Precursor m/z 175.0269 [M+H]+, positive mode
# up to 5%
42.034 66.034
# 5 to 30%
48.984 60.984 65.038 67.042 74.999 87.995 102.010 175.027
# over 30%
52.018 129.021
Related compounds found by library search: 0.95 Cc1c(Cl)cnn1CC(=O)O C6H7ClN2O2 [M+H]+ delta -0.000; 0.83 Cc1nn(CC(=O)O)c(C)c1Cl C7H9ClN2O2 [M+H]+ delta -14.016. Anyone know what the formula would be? C6H7ClN2O2. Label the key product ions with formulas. 129.021 C5H6ClN2+; 66.034 C4H4N+. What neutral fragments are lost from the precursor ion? CH2O2 (formic acid (or H2O + CO)) to 129.021. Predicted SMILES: n1(CC(=O)O)cc(Cl)c(C)n1. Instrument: Orbitrap ID-X, MSn scans merged into one pseudo-MS2. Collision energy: stepped or merged NCE 20/30/40/60.
